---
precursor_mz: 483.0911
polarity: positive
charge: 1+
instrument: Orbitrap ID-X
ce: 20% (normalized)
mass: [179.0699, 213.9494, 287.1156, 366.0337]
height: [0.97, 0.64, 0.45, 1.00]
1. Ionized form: [M+H]+
2. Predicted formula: C24H23BrN2O4
3. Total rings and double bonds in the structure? 14
4. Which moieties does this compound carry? amide, methoxy, benzene ring, indole, furan, aryl bromide
5. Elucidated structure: CCOc1ccc(C(CNC(=O)c2ccc(Br)o2)c2c[nH]c3ccccc23)cc1OC
